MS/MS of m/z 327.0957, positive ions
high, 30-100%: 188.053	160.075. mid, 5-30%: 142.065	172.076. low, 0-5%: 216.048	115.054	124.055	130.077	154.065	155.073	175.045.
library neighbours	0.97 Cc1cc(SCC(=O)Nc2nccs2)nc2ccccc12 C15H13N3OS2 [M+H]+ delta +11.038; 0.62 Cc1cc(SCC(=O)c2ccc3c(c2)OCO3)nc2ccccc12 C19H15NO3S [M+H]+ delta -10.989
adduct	[M+H]+
candidate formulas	C18H15FN2OS (-1.5 ppm), C20H16ClFO (+3.2 ppm), C19H16FO2P (+3.8 ppm), C14H18ClF3O3 (-3.8 ppm); 40 CHNOPSFCl formulas within 5 ppm
formula	C18H15FN2OS
smiles	c1ccc2nc(SCC(=O)Nc3ccccc3F)cc(C)c2c1
instrument	Orbitrap ID-X
collision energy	NCE 60%
